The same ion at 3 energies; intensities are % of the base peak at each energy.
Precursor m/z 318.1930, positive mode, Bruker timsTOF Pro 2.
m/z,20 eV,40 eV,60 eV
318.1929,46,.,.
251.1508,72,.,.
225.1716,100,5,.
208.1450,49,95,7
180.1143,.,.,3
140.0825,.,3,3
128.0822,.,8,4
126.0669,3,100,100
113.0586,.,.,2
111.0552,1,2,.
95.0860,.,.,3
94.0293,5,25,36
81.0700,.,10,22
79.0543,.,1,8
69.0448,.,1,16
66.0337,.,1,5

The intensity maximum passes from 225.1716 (C11H21N4O+) at low energy to 126.0669 (C5H8N3O+) at high energy.
- Note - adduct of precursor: [M+H]+
- Which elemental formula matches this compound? C16H23N5O2
- Best-matching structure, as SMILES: Cn1nc(CC2CCCCC2NC(=O)c2ccc[nH]2)n(C)c1=O
